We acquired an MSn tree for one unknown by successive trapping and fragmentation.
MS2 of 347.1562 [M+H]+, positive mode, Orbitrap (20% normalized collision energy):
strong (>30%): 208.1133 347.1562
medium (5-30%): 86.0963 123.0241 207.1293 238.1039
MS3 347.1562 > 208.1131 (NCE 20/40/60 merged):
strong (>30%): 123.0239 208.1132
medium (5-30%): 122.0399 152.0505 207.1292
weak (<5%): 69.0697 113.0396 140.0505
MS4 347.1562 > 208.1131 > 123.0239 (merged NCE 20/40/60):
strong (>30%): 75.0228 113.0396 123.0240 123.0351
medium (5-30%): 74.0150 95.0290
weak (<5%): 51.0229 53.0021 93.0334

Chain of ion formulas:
C19H21F2N2O2+ -(C7H6FNO)-> C12H15FNO+ -(C5H11N)-> C7H4FO+
Q: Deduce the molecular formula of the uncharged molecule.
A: C19H20F2N2O2
Q: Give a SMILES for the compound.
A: CC(C)(CNC(=O)c1ccccc1F)CNC(=O)c1ccccc1F
